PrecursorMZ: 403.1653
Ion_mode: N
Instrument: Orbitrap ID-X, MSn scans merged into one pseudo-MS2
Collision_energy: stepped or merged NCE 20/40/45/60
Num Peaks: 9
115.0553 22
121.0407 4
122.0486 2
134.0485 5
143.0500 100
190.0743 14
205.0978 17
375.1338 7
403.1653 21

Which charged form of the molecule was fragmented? [M-H]-
Exact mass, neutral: 404.1736
Annotate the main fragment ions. 205.0978 C11H13N2O2-; 143.0500 C10H7O-; 115.0553 C9H7-
Which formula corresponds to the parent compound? C24H24N2O4
Groups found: amide; lactam; methoxy; benzene ring
Putative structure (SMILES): COc1cc(NC(=O)c2c(OCC)ccc3ccccc23)ccc1N1CCCC1=O
